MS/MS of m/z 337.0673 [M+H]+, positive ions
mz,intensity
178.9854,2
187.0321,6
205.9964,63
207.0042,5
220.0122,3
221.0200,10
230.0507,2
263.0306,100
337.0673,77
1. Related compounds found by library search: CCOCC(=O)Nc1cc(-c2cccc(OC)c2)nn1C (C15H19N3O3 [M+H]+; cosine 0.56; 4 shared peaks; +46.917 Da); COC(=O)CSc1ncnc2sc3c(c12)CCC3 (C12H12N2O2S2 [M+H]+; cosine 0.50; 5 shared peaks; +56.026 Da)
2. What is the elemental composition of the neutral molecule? C15H16N2O3S2
3. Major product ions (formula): 263.0306 C12H11N2OS2+; 221.0200 C10H9N2S2+; 207.0042 C9H7N2S2+; 205.9964 C9H6N2S2+; 187.0321 C10H7N2S+
4. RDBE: 9
5. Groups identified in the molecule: ester, ketone, thioether, thiophene, pyrimidine
6. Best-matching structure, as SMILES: CCOC(=O)C1CCc2sc3ncnc(SCC(C)=O)c3c21
7. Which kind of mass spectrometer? Orbitrap ID-X
8. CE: stepped or merged NCE 20/30/60
